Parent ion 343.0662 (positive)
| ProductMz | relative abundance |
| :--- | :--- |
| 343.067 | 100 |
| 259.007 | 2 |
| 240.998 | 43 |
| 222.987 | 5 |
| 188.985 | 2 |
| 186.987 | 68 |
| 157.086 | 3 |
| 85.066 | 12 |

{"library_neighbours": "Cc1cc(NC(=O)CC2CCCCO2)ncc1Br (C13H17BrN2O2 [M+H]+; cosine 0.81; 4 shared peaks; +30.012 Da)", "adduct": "[M+H]+", "formula": "C14H19BrN2O3", "fragments": "240.998 C9H10BrN2O+; 222.987 C9H8BrN2+; 186.987 C6H8BrN2+; 157.086 C8H13O3+; 85.066 C5H9O+", "smiles": "C1COC(COCCC(=O)Nc2cc(C)c(Br)cn2)C1", "instrument": "Bruker timsTOF Pro 2", "collision_energy": "20 eV", "ccs": "167.3"}
